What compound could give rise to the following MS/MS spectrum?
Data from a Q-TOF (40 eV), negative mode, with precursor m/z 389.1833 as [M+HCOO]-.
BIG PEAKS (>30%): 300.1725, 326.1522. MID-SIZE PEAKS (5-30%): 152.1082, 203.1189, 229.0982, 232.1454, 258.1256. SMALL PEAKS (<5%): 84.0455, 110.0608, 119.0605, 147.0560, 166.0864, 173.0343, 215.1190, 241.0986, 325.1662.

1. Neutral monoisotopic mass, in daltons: 344.1848
2. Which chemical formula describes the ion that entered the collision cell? C19H25N4O5-
3. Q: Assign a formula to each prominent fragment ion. 326.1522 C18H20N3O3-, 300.1725 C17H22N3O2-, 232.1454 C13H18N3O-, 203.1189 C12H15N2O-, 152.1082 C9H14NO-
4. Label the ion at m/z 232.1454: C13H18N3O-
5. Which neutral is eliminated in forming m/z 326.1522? CH5NO2
6. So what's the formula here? C18H24N4O3
7. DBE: 9
8. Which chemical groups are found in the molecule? amide; urea; benzene ring; piperidine
9. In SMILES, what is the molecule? NC(=O)Nc1cccc(CNC(=O)C2CCCN(C(=O)C3CC3)C2)c1
